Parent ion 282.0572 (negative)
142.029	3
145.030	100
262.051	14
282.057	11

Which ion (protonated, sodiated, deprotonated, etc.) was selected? [M-H]-
What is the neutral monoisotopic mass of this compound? 283.0645
Give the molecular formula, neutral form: C16H10FNO3
double_bond_equivalents: 12
Output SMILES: O=C(Nc1ccccc1F)c1cc(=O)c2ccccc2o1
Instrument: Bruker timsTOF Pro 2
Which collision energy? 20 eV
Collision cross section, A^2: 163.7
